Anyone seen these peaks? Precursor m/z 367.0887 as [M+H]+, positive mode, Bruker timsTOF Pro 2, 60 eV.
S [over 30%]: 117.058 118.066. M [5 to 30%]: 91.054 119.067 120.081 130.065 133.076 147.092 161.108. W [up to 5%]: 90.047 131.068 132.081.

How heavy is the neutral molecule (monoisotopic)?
366.0805
Precursor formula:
C17H20ClN2O3S+
Assigned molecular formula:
C17H19ClN2O3S
Functional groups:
methoxy; tertiary amine; aniline nitrogen; sulfonamide; benzene ring; aryl chloride
Inferred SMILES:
COc1ccc(Cl)c(S(=O)(=O)N2CCN(C)Cc3ccccc32)c1
